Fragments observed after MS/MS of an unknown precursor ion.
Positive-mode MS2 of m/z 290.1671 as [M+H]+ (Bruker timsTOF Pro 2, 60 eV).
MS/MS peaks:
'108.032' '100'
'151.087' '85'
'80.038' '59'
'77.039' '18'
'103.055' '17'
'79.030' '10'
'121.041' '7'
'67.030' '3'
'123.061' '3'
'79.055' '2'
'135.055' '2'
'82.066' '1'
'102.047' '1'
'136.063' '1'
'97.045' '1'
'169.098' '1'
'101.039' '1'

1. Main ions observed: 151.087 C8H11N2O+, 121.041 C6H5N2O+, 108.032 C5H4N2O+
2. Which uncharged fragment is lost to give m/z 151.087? C8H10FN
3. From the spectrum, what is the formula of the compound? C16H20FN3O
4. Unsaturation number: 8
5. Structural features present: amide, benzene ring, pyrazole, aryl fluoride
6. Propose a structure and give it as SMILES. CC(C)Cc1cc(C(=O)NCCc2ccc(F)cc2)[nH]n1
7. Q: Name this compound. N-[2-(4-fluorophenyl)ethyl]-3-(2-methylpropyl)-1H-pyrazole-5-carboxamide
